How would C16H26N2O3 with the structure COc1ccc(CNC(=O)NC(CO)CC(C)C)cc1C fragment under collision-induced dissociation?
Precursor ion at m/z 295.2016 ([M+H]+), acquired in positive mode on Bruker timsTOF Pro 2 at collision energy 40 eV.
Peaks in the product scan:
-----
79.055 : 2
83.085 : 4
91.055 : 6
118.123 : 5
119.050 : 3
120.057 : 3
135.081 : 100
-----
